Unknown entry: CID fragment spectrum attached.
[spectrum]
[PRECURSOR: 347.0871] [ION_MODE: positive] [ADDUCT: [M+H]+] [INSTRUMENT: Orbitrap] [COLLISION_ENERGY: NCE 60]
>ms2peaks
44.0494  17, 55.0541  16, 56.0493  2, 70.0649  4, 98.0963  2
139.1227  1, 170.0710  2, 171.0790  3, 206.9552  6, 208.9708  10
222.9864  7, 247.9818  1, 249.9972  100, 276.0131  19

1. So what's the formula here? C16H19BrN4
2. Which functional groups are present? tertiary amine, aniline nitrogen, benzene ring, piperazine, pyrimidine, aryl bromide
3. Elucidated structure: Brc1ccc2ncnc(N3CCN(C4CCC4)CC3)c2c1
